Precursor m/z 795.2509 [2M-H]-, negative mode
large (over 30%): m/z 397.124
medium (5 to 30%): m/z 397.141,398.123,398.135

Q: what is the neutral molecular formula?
C21H22N2O4S
Ring/double-bond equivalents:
12
Instrument:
Bruker timsTOF Pro 2
Collision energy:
40 eV
CCS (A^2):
266.9
